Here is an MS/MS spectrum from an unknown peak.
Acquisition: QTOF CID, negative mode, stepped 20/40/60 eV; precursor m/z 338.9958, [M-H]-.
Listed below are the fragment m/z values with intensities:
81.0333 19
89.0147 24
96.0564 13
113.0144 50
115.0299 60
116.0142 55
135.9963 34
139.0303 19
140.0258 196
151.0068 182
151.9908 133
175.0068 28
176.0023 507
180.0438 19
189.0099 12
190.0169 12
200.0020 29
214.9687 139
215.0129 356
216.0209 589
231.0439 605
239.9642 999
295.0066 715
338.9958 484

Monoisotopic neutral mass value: 340.0033. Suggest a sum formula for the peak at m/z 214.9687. C7H4ClN2O2S-. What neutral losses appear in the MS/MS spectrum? CO2 (carbon dioxide) to 295.0066. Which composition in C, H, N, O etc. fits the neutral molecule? C12H9ClN4O4S. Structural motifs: carboxylic acid; aniline nitrogen; nitrile; sulfonamide; benzene ring; pyrazole; aryl chloride. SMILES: Cn1nc(NS(=O)(=O)c2ccc(C#N)c(Cl)c2)cc1C(=O)O.
